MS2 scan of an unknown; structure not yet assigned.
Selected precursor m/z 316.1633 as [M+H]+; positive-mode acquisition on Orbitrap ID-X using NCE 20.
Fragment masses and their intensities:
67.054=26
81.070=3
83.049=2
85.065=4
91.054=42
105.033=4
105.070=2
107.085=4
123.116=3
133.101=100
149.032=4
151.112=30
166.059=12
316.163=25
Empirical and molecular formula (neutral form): C15H20F3N3O
Annotated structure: C1CCCCC1C1CC1C(=O)NCc1ncc(C(F)(F)F)[nH]1
